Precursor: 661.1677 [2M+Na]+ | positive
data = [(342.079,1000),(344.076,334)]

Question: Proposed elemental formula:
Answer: C16H15ClFN3O
Question: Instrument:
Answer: Bruker timsTOF Pro 2
Question: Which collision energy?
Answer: 20 eV
Question: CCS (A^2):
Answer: 251.3
